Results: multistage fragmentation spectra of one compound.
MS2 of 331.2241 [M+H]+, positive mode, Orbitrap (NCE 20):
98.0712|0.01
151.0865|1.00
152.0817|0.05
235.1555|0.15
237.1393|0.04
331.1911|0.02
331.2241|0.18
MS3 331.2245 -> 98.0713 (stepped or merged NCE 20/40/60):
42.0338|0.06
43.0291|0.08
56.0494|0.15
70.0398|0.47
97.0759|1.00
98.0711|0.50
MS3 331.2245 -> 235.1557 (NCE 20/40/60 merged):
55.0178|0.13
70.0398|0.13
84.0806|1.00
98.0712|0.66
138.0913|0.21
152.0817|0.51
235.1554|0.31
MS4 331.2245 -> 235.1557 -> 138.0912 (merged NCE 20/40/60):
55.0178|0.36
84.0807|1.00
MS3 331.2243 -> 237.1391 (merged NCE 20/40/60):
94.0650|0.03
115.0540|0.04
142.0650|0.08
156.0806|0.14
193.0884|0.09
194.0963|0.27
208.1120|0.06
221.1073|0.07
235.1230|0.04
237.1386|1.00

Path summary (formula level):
C17H27N6O+ -(C13H19N3O)-> C4H8N3+
C17H27N6O+ -(C5H8N2)-> C12H19N4O+ -(C4H7N3)-> C8H12NO+
{"formula": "C17H26N6O", "smiles": "C(C)n1cnnc1C1CCCCN1C(=O)CCn1nc(C)cc1C", "name": "3-(3,5-DIMETHYL-1H-PYRAZOL-1-YL)-1-[2-(4-ETHYL-4H-1,2,4-TRIAZOL-3-YL)PIPERIDIN-1-YL]PROPAN-1-ONE"}
